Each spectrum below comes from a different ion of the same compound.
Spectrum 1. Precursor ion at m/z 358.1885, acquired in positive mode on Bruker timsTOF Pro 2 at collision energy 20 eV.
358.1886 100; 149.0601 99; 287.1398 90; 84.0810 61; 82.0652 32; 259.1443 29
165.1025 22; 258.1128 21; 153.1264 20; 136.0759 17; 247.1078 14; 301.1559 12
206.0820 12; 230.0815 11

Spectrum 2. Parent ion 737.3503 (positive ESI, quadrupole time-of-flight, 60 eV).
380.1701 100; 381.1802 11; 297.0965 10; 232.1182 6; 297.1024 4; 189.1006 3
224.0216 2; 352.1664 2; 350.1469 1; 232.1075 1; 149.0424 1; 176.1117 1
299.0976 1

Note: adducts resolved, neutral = 357.1812 from 358.1885 as [M+H]+; 357.1805 from 737.3503 as [2M+Na]+.
Suggest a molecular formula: C18H23N5O3. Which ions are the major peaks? from the [M+H]+ precursor, 149.0601 C9H9O2+, 136.0759 C8H10NO+, 84.0810 C5H10N+, 82.0652 C5H8N+. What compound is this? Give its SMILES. C1CC(n2nnc(C(=O)NC(C)c3ccc4c(c3)OCO4)c2C)CCN1.
